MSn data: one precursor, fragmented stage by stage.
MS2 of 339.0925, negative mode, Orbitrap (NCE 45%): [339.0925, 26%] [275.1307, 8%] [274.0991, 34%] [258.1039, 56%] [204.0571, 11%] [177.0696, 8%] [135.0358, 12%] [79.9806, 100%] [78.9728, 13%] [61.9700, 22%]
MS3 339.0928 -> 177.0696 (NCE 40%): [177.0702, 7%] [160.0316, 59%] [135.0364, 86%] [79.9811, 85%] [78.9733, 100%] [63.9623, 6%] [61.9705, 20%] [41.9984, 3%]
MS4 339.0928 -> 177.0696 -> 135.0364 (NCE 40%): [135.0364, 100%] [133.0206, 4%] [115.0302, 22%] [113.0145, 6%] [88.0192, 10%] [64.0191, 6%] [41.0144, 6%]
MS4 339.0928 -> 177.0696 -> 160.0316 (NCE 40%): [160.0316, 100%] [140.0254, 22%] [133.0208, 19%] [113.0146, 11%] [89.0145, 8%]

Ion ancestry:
C14H16FN4O3S- -(C8H3FN2O)-> C6H13N2O2S- -(C2H4N)-> C4H9NO2S-
C14H16FN4O3S- -(C8H3FN2O)-> C6H13N2O2S- -(CH5)-> C5H8N2O2S-
{"adduct": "[M-H]-", "formula": "C14H17FN4O3S", "smiles": "NS(=O)(=O)CC1CCCN(C(=O)c2cc3nc[nH]c3cc2F)C1"}
